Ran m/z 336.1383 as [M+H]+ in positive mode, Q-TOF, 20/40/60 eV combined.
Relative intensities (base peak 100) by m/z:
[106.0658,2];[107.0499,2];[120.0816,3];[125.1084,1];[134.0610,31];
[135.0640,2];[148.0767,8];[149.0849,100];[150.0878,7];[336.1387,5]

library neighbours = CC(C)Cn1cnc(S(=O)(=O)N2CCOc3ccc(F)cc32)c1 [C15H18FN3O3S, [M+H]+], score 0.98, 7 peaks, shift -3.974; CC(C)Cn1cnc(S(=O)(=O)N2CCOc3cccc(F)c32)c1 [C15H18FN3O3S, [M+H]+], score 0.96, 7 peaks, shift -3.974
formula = C16H21N3O3S
smiles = Cc1ccc2c(c1)OCCN2S(=O)(=O)c1cn(CC(C)C)cn1
